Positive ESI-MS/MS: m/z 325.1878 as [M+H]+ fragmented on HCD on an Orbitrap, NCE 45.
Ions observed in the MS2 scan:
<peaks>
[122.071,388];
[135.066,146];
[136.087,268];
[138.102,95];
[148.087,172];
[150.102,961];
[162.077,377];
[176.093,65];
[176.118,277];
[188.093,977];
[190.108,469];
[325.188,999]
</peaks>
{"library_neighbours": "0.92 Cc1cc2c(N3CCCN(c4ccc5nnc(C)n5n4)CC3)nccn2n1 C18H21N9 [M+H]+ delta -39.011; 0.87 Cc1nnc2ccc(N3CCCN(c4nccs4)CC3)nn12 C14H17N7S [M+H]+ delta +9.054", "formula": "C16H20N8", "precursor_ion": "C16H21N8+", "fragments": "190.108 C9H12N5+; 188.093 C9H10N5+; 162.077 C7H8N5+; 150.102 C8H12N3+; 122.071 C6H8N3+", "groups": "pyrimidine", "smiles": "Cc1ccnc(N2CCCN(c3ccc4nnc(C)n4n3)CC2)n1"}
